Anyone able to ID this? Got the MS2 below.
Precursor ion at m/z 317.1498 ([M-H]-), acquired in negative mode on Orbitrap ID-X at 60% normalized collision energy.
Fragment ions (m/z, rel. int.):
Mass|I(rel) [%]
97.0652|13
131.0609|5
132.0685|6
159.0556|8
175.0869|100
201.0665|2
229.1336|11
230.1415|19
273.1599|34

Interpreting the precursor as [M-H]- gives M = 317.1498 + 1.0073, i.e. 318.1571 Da.
5 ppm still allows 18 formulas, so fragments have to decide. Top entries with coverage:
C13H26F3O3P -0.3 ppm, 89%
C10H19FN8O3 +2.1 ppm, 79%
C17H22N2O4 -2.8 ppm, 100%
C8H24FN6O4P -3.1 ppm, 98%
C10H22N8O2S -4.9 ppm, 81%
Note: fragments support C17H22N2O4 best. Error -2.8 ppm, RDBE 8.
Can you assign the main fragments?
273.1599 C16H21N2O2-, loss of carbon dioxide (CO2)
229.1336 C14H17N2O-, loss of C3H4O3
175.0869 C10H11N2O-, loss of C7H10O3
159.0556 C9H7N2O-, loss of C8H14O3
132.0685 C8H8N2-, loss of C9H13O4
131.0609 C8H7N2-, loss of C9H14O4
97.0652 C6H9O-, loss of C11H12N2O3
Structural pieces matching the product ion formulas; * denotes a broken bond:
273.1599 *CC(C)(C)CC(=O)Nc1ccc2c(c1)CCN2C(C)=O
229.1336 *CC(C)(C)CC(=O)Nc1ccc2c(c1)CCN2*
175.0869 *Nc1ccc2c(c1)CCN2C(C)=O
132.0685 *Nc1ccc2c(c1)CCN2*
Which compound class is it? Organoheterocyclic compounds / Indoles and derivatives
The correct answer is 5-[(1-acetyl-2,3-dihydro-1H-indol-5-yl)amino]-3,3-dimethyl-5-oxopentanoic acid, C17H22N2O4, SMILES CC(=O)N1CCc2cc(NC(=O)CC(C)(C)CC(=O)O)ccc21.
